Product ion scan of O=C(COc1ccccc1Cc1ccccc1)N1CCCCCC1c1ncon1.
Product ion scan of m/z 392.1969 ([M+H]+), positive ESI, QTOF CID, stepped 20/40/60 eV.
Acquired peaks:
Moderate [5-30%]: 322.1813 180.1136 294.1861 197.0967
Intense [>30%]: 91.0549 392.1981 98.0971
